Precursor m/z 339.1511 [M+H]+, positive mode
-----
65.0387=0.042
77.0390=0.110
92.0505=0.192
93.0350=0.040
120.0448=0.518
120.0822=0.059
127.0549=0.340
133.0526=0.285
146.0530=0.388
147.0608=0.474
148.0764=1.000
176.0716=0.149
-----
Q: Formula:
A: C20H19FN2O2
Q: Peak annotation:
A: 147.0608 C10H8F+, 146.0530 C10H7F+, 120.0448 C7H6NO+
Q: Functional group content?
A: amide; aniline nitrogen; benzene ring; aryl fluoride
Q: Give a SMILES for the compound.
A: CN1CCOc2ccc(C(=O)NC3C4Cc5cc(F)ccc5C43)cc21
Q: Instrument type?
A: Bruker timsTOF Pro 2
Q: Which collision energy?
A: 60 eV
Q: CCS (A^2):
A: 267.0
